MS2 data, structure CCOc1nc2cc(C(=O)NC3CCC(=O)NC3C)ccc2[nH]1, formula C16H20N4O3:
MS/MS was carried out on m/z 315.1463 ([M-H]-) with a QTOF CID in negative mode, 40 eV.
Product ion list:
# m/z,norm. int. %
287.116,100
133.041,69
202.063,46
286.108,31
215.070,30
132.033,15
176.047,11
160.064,6
160.028,4
158.037,4
244.110,3
285.100,2
175.039,2
315.148,2
230.082,2
CCS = 185.3
